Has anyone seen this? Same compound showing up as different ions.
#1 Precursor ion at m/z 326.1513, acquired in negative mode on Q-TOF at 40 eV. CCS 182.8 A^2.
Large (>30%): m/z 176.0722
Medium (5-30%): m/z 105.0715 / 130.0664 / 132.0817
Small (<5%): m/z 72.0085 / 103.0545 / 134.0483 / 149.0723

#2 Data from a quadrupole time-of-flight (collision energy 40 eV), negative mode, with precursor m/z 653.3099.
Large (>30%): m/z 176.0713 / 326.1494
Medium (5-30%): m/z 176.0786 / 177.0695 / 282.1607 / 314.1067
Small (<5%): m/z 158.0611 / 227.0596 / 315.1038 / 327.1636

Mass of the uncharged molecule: 327.1586 from 326.1513 as [M-H]-; 327.1586 from 653.3099 as [2M-H]-.
- Which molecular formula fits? C18H21N3O3
- Can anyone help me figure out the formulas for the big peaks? from the [2M-H]- precursor, 326.1494 C18H20N3O3-, 282.1607 C17H20N3O-, 176.0713 C10H10NO2-
- Name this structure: 2-[2-(1,3,5-trimethyl-1H-pyrazol-4-yl)acetyl]-1,2,3,4-tetrahydroisoquinoline-3-carboxylic acid
- In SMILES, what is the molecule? Cc1nn(C)c(C)c1CC(=O)N1Cc2ccccc2CC1C(=O)O
